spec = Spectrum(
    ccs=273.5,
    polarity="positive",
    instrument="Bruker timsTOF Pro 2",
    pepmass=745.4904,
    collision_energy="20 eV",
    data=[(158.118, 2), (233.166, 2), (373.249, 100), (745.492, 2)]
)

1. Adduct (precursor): [2M+H]+
2. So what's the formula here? C22H32N2O3
3. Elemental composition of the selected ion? C44H65N4O6+
4. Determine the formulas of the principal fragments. 373.249 C22H33N2O3+
5. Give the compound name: 1-{2,6-dioxaspiro[4.5]decan-9-yl}-3-{[(1R,3S)-3-(propan-2-yl)-2,3-dihydro-1H-inden-1-yl]methyl}urea
6. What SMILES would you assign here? CC(C)C1CC(CNC(=O)NC2CCOC3(CCOC3)C2)c2ccccc21
